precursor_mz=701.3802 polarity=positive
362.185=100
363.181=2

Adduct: [2M+Na]+
Neutral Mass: 339.1947
Formula: C20H25N3O2
Fragments: 362.185 C20H25N3NaO2+
Instrument: Bruker timsTOF Pro 2
Collision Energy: 20 eV
Ccs: 263.5
